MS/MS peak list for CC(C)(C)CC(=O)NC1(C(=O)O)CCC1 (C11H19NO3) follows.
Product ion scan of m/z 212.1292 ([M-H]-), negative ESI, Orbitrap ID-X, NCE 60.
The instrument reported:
40.019|55
41.003|45
41.998|50
52.019|86
57.034|77
86.025|707
96.045|566
97.066|443
114.056|999
140.108|89
